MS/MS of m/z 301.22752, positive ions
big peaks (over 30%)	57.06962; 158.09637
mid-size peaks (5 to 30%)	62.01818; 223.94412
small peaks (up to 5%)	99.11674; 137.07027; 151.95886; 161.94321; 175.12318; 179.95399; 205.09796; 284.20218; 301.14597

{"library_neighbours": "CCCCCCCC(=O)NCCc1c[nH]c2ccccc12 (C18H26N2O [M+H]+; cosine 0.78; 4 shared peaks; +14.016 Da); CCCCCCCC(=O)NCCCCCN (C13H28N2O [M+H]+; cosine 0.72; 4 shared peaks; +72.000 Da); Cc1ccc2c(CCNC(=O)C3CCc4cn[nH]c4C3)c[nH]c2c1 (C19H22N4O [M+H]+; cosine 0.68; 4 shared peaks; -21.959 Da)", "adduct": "[M+H]+", "neutral_mass": "300.2202", "candidate_formulas": "C19H28N2O (+0.3 ppm), C9H26F2N8O (+1.6 ppm), C16H29FN2O2 (-3.5 ppm), C14H28F4N2 (+4.6 ppm)", "formula": "C19H28N2O", "fragments": "158.09637 C11H12N+; 57.06962 C4H9+", "groups": "amide; benzene ring; indole", "smiles": "C(C)CC(CCC)C(=O)NCCc1c[nH]c2ccc(C)cc12", "instrument": "Orbitrap ID-X", "collision_energy": "NCE 30"}
